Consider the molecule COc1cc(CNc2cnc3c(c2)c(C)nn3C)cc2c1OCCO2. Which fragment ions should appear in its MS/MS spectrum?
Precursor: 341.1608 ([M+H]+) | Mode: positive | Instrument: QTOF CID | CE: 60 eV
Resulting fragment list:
179.071 100 C10H11O3+
165.055 56 C9H9O3+
162.090 82
161.083 51 C8H9N4+
161.060 25 C10H9O2+
153.055 61 C8H9O3+
151.076 19 C9H11O2+
147.067 61 C7H7N4+
139.040 24 C7H7O3+
136.053 22
134.072 84 C7H8N3+
120.056 69
120.021 58
108.057 17
106.040 51
93.045 26
92.026 29
91.054 36 C7H7+
79.054 27 C6H7+
77.039 99 C6H5+
